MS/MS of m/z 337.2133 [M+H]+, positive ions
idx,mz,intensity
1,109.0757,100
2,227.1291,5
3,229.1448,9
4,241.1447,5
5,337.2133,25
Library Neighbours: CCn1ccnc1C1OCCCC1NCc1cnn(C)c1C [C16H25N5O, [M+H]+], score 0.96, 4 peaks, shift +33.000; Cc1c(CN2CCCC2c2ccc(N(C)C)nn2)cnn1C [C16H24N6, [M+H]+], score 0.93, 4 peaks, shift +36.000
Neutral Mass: 336.2062
Formula: C19H24N6
Precursor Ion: C19H25N6+
Smiles: n1cc(CN2CCC(c3nncn3-c3ccccc3)CC2)c(C)n1C
Name: 1-[(1,5-dimethyl-1H-pyrazol-4-yl)methyl]-4-(4-phenyl-4H-1,2,4-triazol-3-yl)piperidine
Instrument: Orbitrap ID-X
Collision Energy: NCE 20%
